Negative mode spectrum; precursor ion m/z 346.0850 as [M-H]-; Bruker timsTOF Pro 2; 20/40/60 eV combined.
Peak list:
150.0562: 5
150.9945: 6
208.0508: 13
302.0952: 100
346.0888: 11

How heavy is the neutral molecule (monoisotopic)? 347.0924
Possible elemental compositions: C18H18ClNO4 (-0.5 ppm), C11H14F5N3O4 (+5.3 ppm), C11H23ClFN3O2S2 (+5.3 ppm); 91 CHNOPSFCl formulas within 10 ppm
Elemental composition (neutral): C18H18ClNO4
Candidate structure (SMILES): o1c(CN(C)C(=O)C2(c3cccc(Cl)c3)CC2)cc(C(=O)O)c1C
